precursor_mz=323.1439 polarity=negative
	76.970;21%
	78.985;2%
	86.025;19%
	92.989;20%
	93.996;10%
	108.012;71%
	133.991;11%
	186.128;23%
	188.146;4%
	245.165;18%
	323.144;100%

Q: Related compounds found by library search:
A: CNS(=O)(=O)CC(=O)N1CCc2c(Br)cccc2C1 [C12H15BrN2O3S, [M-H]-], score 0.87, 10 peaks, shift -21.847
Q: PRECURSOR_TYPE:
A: [M-H]-
Q: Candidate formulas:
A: C16H24N2O3S (+1.3 ppm), C16H22ClFN4 (-1.6 ppm), C14H26FO5P (+3.0 ppm); 40 CHNOPSFCl formulas within 10 ppm
Q: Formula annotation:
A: C16H24N2O3S
Q: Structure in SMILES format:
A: CNS(=O)(=O)CC(=O)N1CCc2ccc(C(C)(C)C)cc2C1
Q: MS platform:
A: Bruker timsTOF Pro 2
Q: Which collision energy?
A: 20/40/60 eV combined
Q: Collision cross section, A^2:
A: 185.1
